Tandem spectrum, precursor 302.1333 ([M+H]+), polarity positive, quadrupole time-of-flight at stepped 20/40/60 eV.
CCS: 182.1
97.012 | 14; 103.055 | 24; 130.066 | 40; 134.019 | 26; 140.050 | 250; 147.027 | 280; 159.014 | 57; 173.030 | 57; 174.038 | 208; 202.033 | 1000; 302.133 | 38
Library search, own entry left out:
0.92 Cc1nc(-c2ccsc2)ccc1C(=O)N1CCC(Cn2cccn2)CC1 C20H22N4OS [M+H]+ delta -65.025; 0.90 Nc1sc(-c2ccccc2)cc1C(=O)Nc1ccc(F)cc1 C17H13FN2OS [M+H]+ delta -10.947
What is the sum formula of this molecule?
C16H19N3OS
Major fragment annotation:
202.033 C11H8NOS+, 174.038 C10H8NS+, 159.014 C9H5NS+
Neutral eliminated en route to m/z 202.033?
C5H12N2
Structure, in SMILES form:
Cc1nc(-c2ccsc2)ccc1C(=O)N1CCN(C)CC1
